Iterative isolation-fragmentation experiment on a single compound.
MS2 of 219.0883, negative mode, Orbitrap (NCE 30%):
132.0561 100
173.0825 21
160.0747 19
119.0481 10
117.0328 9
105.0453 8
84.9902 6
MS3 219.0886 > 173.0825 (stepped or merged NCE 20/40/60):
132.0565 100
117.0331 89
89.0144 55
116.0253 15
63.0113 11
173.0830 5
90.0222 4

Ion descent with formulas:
C10H11N4O2- -(CH2O2)-> C9H9N4-
Q: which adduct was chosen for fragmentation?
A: [M-H]-
Q: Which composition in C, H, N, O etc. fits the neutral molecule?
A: C10H12N4O2
Q: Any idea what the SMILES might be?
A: c1(-c2cn(C)nc2C)ccn(CC(=O)O)n1
